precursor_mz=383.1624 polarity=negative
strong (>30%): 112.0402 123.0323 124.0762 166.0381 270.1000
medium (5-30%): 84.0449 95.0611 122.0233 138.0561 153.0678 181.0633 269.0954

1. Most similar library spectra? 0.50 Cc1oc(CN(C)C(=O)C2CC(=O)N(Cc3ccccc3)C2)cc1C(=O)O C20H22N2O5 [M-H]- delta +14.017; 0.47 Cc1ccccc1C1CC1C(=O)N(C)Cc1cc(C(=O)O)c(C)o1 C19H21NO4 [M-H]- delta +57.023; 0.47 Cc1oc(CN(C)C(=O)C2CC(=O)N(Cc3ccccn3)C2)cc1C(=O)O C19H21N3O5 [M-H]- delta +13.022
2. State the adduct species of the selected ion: [M-H]-
3. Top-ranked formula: C21H24N2O5
4. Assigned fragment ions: 124.0762 C7H10NO-, 123.0323 C6H5NO2-, 112.0402 C5H6NO2-
5. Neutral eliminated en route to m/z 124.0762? C14H13NO4
6. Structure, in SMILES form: C(=O)(O)c1cc(CN(C)C(=O)C2CC(=O)N(CCc3ccccc3)C2)oc1C
7. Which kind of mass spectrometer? Bruker timsTOF Pro 2
8. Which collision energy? 60 eV
9. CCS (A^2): 202.8
